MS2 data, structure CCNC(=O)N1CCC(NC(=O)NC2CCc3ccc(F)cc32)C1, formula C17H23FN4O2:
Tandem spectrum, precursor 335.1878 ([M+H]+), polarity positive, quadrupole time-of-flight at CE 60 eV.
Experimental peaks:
mz: [68.050, 70.065, 84.045, 85.040, 87.092, 96.045, 109.046, 113.071, 115.055, 133.046, 135.061, 139.051, 156.077]
relInt: [9, 56, 4, 41, 23, 2, 37, 18, 68, 42, 100, 3, 7]
ion: ["C4H6N+", "C4H8N+", "C4H6NO+", "C3H5N2O+", "C4H11N2+", "C5H6NO+", "C7H6F+", "C5H9N2O+", null, "C9H6F+", "C9H8F+", "C6H7N2O2+", "C6H10N3O2+"]
Ion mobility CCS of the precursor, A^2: 177.6
